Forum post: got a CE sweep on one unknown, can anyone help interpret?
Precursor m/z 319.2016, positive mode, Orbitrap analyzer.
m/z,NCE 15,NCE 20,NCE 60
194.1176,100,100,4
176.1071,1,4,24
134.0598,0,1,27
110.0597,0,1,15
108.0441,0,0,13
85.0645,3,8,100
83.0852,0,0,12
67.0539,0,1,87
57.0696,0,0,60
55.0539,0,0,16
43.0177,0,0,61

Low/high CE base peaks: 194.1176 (C11H16NO2+) / 85.0645 (C5H9O+).
Question: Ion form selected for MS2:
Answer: [M+H]+
Question: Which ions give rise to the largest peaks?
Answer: 194.1176 C11H16NO2+; 176.1071 C11H14NO+; 134.0598 C8H8NO+; 110.0597 C6H8NO+; 108.0441 C6H6NO+; 85.0645 C5H9O+; 83.0852 C6H11+; 67.0539 C5H7+
Question: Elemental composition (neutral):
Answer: C18H26N2O3
Question: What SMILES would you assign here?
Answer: O=C(Nc1ccccc1OCC1CCCO1)NC1CCCCC1
